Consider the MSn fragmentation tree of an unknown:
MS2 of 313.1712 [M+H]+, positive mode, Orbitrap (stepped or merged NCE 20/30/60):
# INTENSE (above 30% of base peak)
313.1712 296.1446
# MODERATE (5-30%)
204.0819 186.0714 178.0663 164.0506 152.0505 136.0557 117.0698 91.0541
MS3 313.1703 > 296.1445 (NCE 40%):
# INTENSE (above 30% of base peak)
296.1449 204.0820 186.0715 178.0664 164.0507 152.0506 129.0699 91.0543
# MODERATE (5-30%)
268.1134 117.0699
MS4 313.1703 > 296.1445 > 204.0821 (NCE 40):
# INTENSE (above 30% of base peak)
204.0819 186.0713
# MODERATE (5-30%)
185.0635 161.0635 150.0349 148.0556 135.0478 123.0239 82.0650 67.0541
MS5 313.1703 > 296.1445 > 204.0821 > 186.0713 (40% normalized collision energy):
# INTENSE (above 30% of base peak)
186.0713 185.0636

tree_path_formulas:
C19H22FN2O+ -(H3N)-> C19H19FNO+ -(C7H8)-> C12H11FNO+ -(H2O)-> C12H9FN+
FORMULA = C19H21FN2O
SMILES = NC(=O)c1c(F)cccc1N1CCC(Cc2ccccc2)CC1
